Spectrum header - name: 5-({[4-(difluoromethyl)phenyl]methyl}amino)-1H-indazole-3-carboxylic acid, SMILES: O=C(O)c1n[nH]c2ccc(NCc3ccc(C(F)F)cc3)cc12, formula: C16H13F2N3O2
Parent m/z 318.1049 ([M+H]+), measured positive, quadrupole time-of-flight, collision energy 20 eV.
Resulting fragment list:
[318.1053, 179];
[300.0947, 171];
[298.0974, 21];
[177.0539, 190];
[160.0511, 706];
[141.0515, 999]
